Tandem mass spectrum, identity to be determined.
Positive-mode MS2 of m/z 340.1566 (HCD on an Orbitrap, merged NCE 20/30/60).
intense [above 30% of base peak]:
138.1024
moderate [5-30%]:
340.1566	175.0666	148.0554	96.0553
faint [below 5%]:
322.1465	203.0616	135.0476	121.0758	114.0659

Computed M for [M+H]+: 340.1566 - 1.0073 = 339.1493
Elemental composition C18H18FN5O (-0.6 ppm, RDBE 12), picked from 21 formulas within 5 ppm.
Product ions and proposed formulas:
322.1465 C18H17FN5+, loss of water (H2O)
203.0616 C11H8FN2O+, loss of C7H11N3
175.0666 C10H8FN2+, loss of C8H11N3O
138.1024 C7H12N3+, loss of C11H7FN2O
96.0553 C4H6N3+, loss of C14H13FN2O
Which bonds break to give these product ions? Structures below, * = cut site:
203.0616 *C(=O)Cc1ccn(-c2ccc(F)cc2)n1
175.0666 *Cc1ccn(-c2ccc(F)cc2)n1
138.1024 *Nc1cc2n(n1)CCCC2
Solution: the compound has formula C18H18FN5O and SMILES O=C(Cc1ccn(-c2ccc(F)cc2)n1)Nc1cc2n(n1)CCCC2.
